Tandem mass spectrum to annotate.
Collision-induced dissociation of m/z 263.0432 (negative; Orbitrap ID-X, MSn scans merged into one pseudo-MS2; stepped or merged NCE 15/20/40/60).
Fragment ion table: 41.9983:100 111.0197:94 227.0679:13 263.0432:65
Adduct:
[M+Cl]-
Neutral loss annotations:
ClH (hydrogen chloride) to 227.0679
Provide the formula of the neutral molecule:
C9H12N2O5
So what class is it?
Pyrimidine nucleosides / Pyrimidine 2-deoxyribonucleosides
Biosynthetic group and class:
Carbohydrates > Nucleosides > Pyrimidine nucleos(t)ides
Structure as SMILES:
O=c1ccn(C2CC(O)C(CO)O2)c(=O)[nH]1
Putative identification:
2'-DEOXYURIDINE
Which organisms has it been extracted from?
Homo sapiens, Escherichia coli
